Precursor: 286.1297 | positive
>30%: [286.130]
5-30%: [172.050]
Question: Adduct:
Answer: [M+H]+
Question: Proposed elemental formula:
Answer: C14H15N5O2
Question: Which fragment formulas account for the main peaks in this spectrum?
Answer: 172.050 C9H6N3O+
Question: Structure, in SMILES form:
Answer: O=C1CN(C(=O)c2cn[nH]c2-c2ccncc2)CCCN1
Question: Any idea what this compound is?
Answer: 4-[3-(pyridin-4-yl)-1H-pyrazole-4-carbonyl]-1,4-diazepan-2-one
Question: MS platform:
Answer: Orbitrap ID-X
Question: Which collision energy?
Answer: 15% (normalized)
